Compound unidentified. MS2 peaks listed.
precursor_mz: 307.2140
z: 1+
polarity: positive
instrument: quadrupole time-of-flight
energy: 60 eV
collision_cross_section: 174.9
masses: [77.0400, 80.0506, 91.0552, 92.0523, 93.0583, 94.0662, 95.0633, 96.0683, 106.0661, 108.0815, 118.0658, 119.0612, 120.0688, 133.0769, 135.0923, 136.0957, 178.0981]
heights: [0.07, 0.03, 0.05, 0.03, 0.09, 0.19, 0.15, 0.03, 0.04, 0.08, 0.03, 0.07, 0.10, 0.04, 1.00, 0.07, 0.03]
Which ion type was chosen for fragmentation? [M+H]+. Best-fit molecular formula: C16H26N4O2. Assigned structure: CCOC1CCCN(C(=O)NC2CCCc3c2cnn3C)C1.
